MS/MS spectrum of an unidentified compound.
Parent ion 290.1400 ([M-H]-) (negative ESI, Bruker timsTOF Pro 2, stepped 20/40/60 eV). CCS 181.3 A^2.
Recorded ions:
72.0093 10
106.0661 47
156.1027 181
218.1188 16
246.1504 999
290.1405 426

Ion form [M-H]-; neutral M computed as 290.1400 + 1.0073 = 291.1473.
formula_candidates=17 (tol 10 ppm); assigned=C16H21NO4; error=+0.7 ppm; rdbe=7
MS2 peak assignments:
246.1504 C15H20NO2-, loss of carbon dioxide (CO2)
156.1027 C8H14NO2-, loss of C8H6O2
106.0661 C7H8N-, loss of C9H12O4
Fragments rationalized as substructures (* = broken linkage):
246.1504 *c1cc(NC(=O)C2OCCC2C(C)C)ccc1C
156.1027 *NC(=O)C1OCCC1C(C)C
106.0661 *Nc1ccc(C)c(*)c1
So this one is rac-2-methyl-5-[(2R,3R)-3-(propan-2-yl)oxolane-2-amido]benzoic acid, C16H21NO4, with SMILES Cc1ccc(NC(=O)C2OCCC2C(C)C)cc1C(=O)O.
